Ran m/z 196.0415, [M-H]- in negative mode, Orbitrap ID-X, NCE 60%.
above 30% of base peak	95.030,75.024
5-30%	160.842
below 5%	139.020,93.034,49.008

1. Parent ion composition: C9H7FNO3-
2. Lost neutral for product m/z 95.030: C3H3NO3
3. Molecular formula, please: C9H8FNO3
4. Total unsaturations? 6
5. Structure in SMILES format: O=C(O)CNC(=O)c1cccc(F)c1
